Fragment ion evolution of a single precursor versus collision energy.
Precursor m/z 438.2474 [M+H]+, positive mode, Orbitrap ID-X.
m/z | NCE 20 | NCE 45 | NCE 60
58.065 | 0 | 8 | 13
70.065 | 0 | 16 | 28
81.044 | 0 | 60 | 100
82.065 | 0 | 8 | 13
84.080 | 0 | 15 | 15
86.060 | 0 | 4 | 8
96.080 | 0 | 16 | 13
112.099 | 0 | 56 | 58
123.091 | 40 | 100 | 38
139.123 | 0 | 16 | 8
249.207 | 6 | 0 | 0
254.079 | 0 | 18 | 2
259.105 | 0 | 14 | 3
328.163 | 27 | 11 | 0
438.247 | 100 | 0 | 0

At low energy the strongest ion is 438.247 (C22H31F3N5O+), but at high energy 81.044 (C4H5N2+) outgrows it.
FRAGMENTS	328.163 C16H21F3N3O+, 259.105 C12H14F3N2O+, 254.079 C13H11F3NO+, 139.123 C8H15N2+, 123.091 C7H11N2+, 112.099 C6H12N2+, 96.080 C6H10N+, 84.080 C5H10N+
FORMULA	C22H30F3N5O
SMILES	CC(C(=O)Nc1ccccc1C(F)(F)F)N1CCCN(Cc2nccn2C(C)C)CC1
